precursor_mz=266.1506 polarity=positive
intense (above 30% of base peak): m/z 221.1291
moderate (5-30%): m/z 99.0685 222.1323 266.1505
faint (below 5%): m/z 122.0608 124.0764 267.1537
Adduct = [M+H]+
Formula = C13H19N3O3
Fragments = 221.1291 C12H17N2O2+; 124.0764 C7H10NO+; 99.0685 C5H9NO+
Neutral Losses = CH3NO (formamide (or NH3 + CO)) to 221.1291
Smiles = COc1cccc(CN2CCOC(C)C2C(N)=O)n1
Instrument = Bruker timsTOF Pro 2
Collision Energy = 20 eV
